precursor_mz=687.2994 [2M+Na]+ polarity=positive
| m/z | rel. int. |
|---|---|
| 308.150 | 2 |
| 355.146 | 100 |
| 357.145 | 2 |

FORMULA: C18H24N2O2S
INSTRUMENT: Bruker timsTOF Pro 2
COLLISION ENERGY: 60 eV
CCS: 250.3
